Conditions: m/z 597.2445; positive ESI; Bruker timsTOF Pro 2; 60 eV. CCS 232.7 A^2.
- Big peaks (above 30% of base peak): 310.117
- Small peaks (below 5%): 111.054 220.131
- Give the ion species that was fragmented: [2M+Na]+
- MONOISOTOPIC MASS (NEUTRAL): 287.1270
- Molecular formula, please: C15H17N3O3
- Which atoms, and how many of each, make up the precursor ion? C30H34N6NaO6+
- Structure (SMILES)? COC1CC(C(N)=O)N(C(=O)c2cccc3cc[nH]c23)C1
